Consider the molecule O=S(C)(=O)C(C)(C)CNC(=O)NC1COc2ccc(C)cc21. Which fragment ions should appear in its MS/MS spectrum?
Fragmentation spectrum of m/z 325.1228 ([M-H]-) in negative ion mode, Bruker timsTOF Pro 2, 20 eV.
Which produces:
mz,intensity,formula
63.963,48,O2S-
78.986,545,CH3O2S-
107.049,60,C7H7O-
282.118,999,C14H20NO3S-
325.124,866,C15H21N2O4S-
CCS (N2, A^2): 174.8
